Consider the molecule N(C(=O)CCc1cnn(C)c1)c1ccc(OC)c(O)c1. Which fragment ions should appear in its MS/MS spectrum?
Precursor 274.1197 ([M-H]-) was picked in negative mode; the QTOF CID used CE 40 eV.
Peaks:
5-30%: 94.029, 259.098
above 30% of base peak: 122.024
CCS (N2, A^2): 186.2
